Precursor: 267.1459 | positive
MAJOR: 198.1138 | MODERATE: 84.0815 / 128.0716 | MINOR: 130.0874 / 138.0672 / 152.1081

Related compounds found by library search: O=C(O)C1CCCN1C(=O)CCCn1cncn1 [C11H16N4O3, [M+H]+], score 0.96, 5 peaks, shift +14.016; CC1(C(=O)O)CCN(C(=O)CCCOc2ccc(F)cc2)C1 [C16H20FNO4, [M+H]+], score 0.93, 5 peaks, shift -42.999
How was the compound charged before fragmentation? [M+H]+
Candidate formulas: C12H18N4O3 (+2.8 ppm), C10H23N2O4P (-3.5 ppm), C10H20F2N4S (+3.6 ppm), C11H22O7 (+7.8 ppm), C9H22N4O3S (-9.9 ppm); 12 CHNOPSFCl formulas within 10 ppm
Which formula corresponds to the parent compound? C12H18N4O3
Which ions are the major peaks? 198.1138 C10H16NO3+; 128.0716 C6H10NO2+; 84.0815 C5H10N+
Interpret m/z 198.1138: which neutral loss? C2H3N3
SMILES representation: C(=O)(O)C1CCCCN1C(=O)CCCn1cncn1
Instrument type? Bruker timsTOF Pro 2
Which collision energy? 20/40/60 eV combined
Collision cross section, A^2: 156.6
